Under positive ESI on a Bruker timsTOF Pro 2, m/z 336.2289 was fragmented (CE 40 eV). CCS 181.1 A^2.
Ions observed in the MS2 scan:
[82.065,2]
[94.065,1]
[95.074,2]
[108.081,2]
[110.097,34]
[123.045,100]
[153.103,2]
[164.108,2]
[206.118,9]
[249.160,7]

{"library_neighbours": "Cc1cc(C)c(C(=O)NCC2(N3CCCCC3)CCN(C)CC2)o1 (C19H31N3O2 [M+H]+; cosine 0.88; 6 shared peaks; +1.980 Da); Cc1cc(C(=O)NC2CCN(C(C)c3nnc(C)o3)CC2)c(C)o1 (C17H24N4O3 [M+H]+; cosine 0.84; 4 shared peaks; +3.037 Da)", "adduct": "[M+H]+", "candidate_formulas": "C18H29N3O3 (+2.2 ppm), C16H31F2N3S (+2.8 ppm), C12H30N7O2P (+5.3 ppm); 16 CHNOPSFCl formulas within 10 ppm", "formula": "C18H29N3O3", "fragments": "249.160 C14H21N2O2+, 206.118 C12H16NO2+, 123.045 C7H7O2+, 110.097 C7H12N+", "smiles": "Cc1cc(C)c(C(=O)NCC2(N3CCOCC3)CCN(C)CC2)o1"}
